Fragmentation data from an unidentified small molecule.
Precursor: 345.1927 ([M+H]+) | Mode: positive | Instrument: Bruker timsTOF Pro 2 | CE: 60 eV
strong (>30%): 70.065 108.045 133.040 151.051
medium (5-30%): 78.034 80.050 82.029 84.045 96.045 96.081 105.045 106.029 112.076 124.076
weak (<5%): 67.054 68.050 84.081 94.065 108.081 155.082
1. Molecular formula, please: C18H24N4O3
2. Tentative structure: Cc1cc(C2CCCN2C(=O)NCc2ccc(OC(C)C)nc2)on1
